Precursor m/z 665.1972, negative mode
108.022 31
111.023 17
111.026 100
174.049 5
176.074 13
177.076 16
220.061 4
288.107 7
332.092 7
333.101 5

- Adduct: [2M-H]-
- Formula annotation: C17H16FNO5
- Precursor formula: C34H31F2N2O10-
- Calc. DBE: 10
- Propose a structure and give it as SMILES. O=C(O)C1CCCN1C(=O)c1ccc(COc2ccc(F)cc2)o1
- MS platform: Bruker timsTOF Pro 2
- Collision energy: 60 eV
- CCS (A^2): 241.8
